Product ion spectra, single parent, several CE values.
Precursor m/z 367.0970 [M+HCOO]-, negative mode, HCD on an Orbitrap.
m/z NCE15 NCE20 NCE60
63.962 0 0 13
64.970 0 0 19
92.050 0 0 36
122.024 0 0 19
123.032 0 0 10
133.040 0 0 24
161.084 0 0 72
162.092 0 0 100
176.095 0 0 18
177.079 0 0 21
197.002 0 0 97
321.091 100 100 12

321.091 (C15H17N2O4S-) is most intense at low collision energy but is overtaken by 162.092 (C10H12NO-) at high collision energy.
Which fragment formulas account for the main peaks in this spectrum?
321.091 C15H17N2O4S-; 197.002 C7H5N2O3S-; 162.092 C10H12NO-; 161.084 C10H11NO-; 92.050 C6H6N-; 64.970 HO2S-; 63.962 O2S-
Which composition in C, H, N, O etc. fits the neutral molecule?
C15H18N2O4S
Output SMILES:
CCCC(=O)Nc1ccc(S(=O)(=O)NCc2ccco2)cc1
Identity:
N-(4-{[(2-furylmethyl)amino]sulfonyl}phenyl)butanamide
